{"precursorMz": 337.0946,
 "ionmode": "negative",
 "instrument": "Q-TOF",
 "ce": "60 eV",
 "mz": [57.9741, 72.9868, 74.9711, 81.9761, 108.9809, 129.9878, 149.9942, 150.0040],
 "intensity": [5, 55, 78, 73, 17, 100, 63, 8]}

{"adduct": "[M-H]-", "formula": "C15H16F2N4OS", "precursor_ion": "C15H15F2N4OS-", "name": "3-[5-(difluoromethyl)-1,3,4-thiadiazol-2-yl]-1-[(1,2,3,4-tetrahydronaphthalen-1-yl)methyl]urea", "smiles": "O=C(NCC1CCCc2ccccc21)Nc1nnc(C(F)F)s1"}
